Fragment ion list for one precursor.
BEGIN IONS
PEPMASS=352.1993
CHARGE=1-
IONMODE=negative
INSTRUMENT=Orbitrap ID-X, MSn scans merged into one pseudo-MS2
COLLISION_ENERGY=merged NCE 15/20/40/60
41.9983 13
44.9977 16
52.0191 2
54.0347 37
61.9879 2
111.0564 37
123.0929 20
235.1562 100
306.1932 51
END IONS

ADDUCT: [M+HCOO]-
NEUTRAL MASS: 307.2008
PRECURSOR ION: C16H26N5O4-
FRAGMENTS: 306.1932 C15H24N5O2-, 235.1562 C12H19N4O-, 111.0564 C5H7N2O-
NEUTRAL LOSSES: CH2O2 (formic acid from the adduct) to 306.1932
DIAGNOSTIC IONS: 41.9983 = cyanate
FORMULA: C15H25N5O2
RDBE: 6
GROUPS: amide; urea; pyrrolidine; pyrazole
SMILES: C1(NC(=O)c2cc(C(C)C)nn2C)CCN(C(=O)NCC)C1
